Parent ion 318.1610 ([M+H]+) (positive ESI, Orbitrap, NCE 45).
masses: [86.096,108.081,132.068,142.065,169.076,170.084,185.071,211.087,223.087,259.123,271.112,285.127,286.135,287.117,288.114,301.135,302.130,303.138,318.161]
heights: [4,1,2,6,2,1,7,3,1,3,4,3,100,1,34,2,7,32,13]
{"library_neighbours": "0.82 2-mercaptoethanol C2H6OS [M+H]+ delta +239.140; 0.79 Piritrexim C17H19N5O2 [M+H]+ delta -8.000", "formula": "C20H19N3O", "precursor_ion": "C20H20N3O+", "name": "Obatoclax", "smiles": "COc1cc(=C2C=c3ccccc3=N2)[nH]c1=Cc1[nH]c(C)cc1C"}
